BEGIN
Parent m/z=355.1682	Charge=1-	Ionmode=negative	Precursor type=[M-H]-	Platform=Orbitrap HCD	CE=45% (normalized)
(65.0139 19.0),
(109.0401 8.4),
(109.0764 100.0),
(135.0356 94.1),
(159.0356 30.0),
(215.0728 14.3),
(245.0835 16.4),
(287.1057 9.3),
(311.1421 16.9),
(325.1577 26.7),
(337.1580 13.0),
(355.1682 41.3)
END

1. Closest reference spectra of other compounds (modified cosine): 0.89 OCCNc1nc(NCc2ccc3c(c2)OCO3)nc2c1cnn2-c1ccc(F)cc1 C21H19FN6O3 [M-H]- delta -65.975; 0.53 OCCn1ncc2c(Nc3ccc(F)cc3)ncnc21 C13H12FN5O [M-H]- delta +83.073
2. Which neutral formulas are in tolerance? C18H29FN2S2 (-0.4 ppm), C23H23F3 (+0.8 ppm), C18H21FN6O (-1.7 ppm), C13H30ClN4O3P (+3.0 ppm), C15H30F2N2OS2 (-3.6 ppm); 30 CHNOPSFCl formulas within 5 ppm
3. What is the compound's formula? C18H21FN6O
4. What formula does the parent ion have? C18H20FN6O-
5. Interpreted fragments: 337.1580 C18H18FN6-, 325.1577 C17H18FN6-, 311.1421 C16H16FN6-, 287.1057 C13H12FN6O-, 215.0728 C11H8FN4-
6. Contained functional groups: alcohol, benzene ring, pyrazole, pyrimidine, aryl fluoride
7. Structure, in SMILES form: N(CCO)c1nc(NC2CCCC2)nc2c1cnn2-c1ccc(F)cc1
